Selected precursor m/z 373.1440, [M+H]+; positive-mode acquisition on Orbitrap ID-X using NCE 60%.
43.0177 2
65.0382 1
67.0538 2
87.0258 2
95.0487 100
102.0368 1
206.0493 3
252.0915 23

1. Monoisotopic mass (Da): 372.1368
2. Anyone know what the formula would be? C17H20N6O2S
3. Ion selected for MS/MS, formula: C17H21N6O2S+
4. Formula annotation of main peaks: 95.0487 C6H7O+
5. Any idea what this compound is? 1-METHYL-N-[(5-METHYLFURAN-2-YL)METHYL]-4-(THIOMORPHOLIN-4-YL)-1H-PYRAZOLO[3,4-D]PYRIMIDINE-6-CARBOXAMIDE
6. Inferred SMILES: Cc1ccc(CNC(=O)c2nc(N3CCSCC3)c3cnn(C)c3n2)o1
